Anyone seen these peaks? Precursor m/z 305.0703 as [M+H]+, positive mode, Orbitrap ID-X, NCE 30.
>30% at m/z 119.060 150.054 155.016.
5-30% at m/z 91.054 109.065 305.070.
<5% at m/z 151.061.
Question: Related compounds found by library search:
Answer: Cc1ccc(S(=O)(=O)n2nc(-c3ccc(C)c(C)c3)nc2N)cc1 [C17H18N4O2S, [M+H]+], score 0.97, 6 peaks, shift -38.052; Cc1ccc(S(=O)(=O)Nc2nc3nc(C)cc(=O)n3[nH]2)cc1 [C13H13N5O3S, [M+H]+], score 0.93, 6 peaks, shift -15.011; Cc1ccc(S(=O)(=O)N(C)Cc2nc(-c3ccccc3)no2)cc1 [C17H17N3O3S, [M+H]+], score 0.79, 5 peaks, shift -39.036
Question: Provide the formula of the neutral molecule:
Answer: C13H12N4O3S
Question: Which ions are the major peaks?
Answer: 155.016 C7H7O2S+, 150.054 C6H6N4O+, 91.054 C7H7+
Question: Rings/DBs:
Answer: 10
Question: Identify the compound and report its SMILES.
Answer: Cc1ccc(S(=O)(=O)n2nc(-c3ccco3)nc2N)cc1
